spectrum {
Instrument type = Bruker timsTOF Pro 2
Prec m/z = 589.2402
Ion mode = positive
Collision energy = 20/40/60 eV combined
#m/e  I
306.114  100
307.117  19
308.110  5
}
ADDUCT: [2M+Na]+
FORMULA: C14H21NO3S
SMILES: CC(C)(C(=O)NCCCS(C)(=O)=O)c1ccccc1
NAME: N-(3-methanesulfonylpropyl)-2-methyl-2-phenylpropanamide
